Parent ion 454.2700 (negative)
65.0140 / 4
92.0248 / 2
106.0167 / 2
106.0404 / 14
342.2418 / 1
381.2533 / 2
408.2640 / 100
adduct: [M+HCOO]-
formula: C25H35N3O2
fragments: 408.2640 C25H34N3O2-; 106.0404 C5H4N3-; 65.0140 C3HN2-
groups: ketone; alcohol; nitrile; pyrazole; steroid-type tetracycle
smiles: CC1(O)CCC2C(CCC3C2CCC2(C)C(C(=O)Cn4cc(C#N)cn4)CCC32)C1
name: Zuranolone
instrument: Orbitrap ID-X
collision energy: merged NCE 15/20/60
